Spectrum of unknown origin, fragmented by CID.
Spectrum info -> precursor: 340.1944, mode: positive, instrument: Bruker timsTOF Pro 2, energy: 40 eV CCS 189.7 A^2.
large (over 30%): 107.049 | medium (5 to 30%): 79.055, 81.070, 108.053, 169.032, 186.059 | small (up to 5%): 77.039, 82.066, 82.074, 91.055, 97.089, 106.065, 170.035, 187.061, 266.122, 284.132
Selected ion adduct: [M+H]+. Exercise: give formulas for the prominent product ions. 266.122 C14H20NO2S+; 186.059 C8H12NO2S+; 169.032 C8H9O2S+; 107.049 C7H7O+; 81.070 C6H9+; 79.055 C6H7+. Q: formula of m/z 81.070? C6H9+. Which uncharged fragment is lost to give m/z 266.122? C4H10O. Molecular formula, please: C18H29NO3S. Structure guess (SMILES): CC(C)(C)OC1CC(NCc2ccc(S(C)(=O)=O)cc2)C1(C)C. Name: 3-(tert-butoxy)-N-[(4-methanesulfonylphenyl)methyl]-2,2-dimethylcyclobutan-1-amine.
